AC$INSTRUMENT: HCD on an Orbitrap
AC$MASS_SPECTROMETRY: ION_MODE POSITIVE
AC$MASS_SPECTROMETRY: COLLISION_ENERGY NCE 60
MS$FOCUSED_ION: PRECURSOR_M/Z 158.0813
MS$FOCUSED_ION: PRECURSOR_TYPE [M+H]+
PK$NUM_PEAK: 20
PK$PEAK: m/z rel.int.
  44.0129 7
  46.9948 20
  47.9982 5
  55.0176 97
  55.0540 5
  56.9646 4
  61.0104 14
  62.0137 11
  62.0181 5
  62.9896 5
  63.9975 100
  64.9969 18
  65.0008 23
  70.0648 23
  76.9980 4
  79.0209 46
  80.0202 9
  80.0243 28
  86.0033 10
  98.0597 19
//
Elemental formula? C7H11NO3. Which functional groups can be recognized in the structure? carboxylic acid, lactam. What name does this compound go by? 2-(6-oxopiperidin-2-yl)acetic acid. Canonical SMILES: O=C(O)CC1CCCC(=O)N1.
